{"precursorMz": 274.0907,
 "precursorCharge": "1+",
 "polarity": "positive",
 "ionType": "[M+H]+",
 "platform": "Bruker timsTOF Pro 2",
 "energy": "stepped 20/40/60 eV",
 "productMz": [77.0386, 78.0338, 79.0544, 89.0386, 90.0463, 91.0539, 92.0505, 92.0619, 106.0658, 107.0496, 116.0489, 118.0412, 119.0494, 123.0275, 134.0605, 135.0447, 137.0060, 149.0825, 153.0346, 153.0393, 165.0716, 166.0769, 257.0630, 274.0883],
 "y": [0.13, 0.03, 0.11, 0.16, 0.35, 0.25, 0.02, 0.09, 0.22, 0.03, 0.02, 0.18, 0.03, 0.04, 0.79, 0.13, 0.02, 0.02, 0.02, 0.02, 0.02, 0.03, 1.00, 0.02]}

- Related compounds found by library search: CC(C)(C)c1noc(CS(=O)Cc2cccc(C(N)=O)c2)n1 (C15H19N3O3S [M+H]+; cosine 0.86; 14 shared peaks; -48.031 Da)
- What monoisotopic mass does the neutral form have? 273.0823
- Which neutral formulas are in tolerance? C15H15NO2S (+3.9 ppm), C7H11F4N5O2 (-5.4 ppm), C8H15F3N3O2P (-7.2 ppm), C9H15ClF3N3O (-7.9 ppm); 28 CHNOPSFCl formulas within 10 ppm
- Provide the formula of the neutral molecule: C15H15NO2S
- Peak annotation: 257.0630 C15H13O2S+; 134.0605 C8H8NO+; 106.0658 C7H8N+; 91.0539 C7H7+; 90.0463 C7H6+
- Neutral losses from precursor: H3N (ammonia) to 257.0630
- Structure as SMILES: COc1cccc(SCc2cccc(C(N)=O)c2)c1
